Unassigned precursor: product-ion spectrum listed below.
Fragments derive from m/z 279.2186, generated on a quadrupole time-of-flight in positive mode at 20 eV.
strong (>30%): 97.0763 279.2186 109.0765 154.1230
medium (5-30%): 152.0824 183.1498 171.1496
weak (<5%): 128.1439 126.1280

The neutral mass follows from [M+H]+ as 279.2186 - 1.0073 = 278.2113 Da.
A 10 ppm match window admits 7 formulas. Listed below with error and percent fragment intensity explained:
C12H27FN4O2 -1.7 ppm, 8%
C15H26N4O +2.4 ppm, 100%
C8H23FN10 +7.9 ppm, 48%
Top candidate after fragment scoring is C15H26N4O at +2.4 ppm with RDBE 5.
MS2 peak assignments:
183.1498 C10H19N2O+, loss of C5H8N2
171.1496 C9H19N2O+, loss of C6H8N2
154.1230 C9H16NO+, loss of C6H11N3
152.0824 C7H10N3O+, loss of C8H17N
128.1439 C8H18N+, loss of C7H9N3O
126.1280 C8H16N+, loss of C7H11N3O
109.0765 C6H9N2+, loss of C9H18N2O
97.0763 C5H9N2+, loss of C10H18N2O
Annotation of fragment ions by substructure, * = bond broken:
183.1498 *CNC(=O)N1CCC(C)CC(C)C1
171.1496 *NC(=O)N1CCC(C)CC(C)C1
154.1230 *C(=O)N1CCC(C)CC(C)C1
152.0824 *C(=O)NCc1c(C)n[nH]c1C
The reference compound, Cc1n[nH]c(C)c1CNC(=O)N1CCC(C)CC(C)C1, has the formula C15H26N4O.
